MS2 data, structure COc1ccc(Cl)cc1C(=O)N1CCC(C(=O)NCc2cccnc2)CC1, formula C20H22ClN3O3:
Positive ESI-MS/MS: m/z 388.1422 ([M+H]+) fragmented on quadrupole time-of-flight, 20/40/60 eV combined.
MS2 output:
- dominant (above 30% of base peak): 169.0056 [C8H6ClO2+]	388.1433 [C20H23ClN3O3+]
- intermediate (5-30%): 111.0000 [C6H4Cl+]	125.9872	153.9824
CCS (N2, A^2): 184.6
